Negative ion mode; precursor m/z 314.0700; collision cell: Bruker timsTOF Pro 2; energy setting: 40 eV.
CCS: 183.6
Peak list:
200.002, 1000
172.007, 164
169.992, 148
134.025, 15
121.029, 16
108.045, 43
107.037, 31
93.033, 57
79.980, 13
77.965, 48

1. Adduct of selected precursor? [M-H]-
2. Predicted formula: C13H17NO6S
3. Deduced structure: CC(C)C(CNS(=O)(=O)c1ccc2c(c1)OCO2)C(=O)O
